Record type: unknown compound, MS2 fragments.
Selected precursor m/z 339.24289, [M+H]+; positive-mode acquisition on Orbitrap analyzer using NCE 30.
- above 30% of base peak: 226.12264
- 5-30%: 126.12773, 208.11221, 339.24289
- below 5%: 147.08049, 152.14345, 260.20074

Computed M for [M+H]+: 339.24289 - 1.0073 = 338.2356
7 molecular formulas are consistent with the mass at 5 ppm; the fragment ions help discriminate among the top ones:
C12H28F2N8O +0.6 ppm, 98%
C22H30N2O -0.6 ppm, 100%
C14H34N4O3S +1.3 ppm, 14%
C14H32ClFN6 -1.4 ppm, 91%
C19H31FN2O2 -4.0 ppm, 15%
Top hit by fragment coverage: C22H30N2O [-0.6 ppm, RDBE 9]
Fragment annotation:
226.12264 C15H16NO+, loss of C7H15N
208.11221 C15H14N+, loss of C7H17NO
126.12773 C8H16N+, loss of C14H15NO
The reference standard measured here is Pirmenol, C22H30N2O, CC1CCCC(C)N1CCCC(O)(c1ccccc1)c1ccccn1.
What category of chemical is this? Benzene and substituted derivatives / Phenylbutylamines
